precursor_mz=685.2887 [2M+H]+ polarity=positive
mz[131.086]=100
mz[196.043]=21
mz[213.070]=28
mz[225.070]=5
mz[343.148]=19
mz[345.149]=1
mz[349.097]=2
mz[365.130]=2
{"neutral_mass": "342.1402", "formula": "C19H22N2O2S", "precursor_ion": "C38H45N4O4S2+", "fragments": "196.043 C9H10NO2S+, 131.086 C10H11+", "groups": "urea, benzene ring", "smiles": "CS(=O)c1ccc(CNC(=O)NCc2ccc3c(c2)CCC3)cc1", "instrument": "Bruker timsTOF Pro 2", "collision_energy": "40 eV", "ccs": "246.9"}
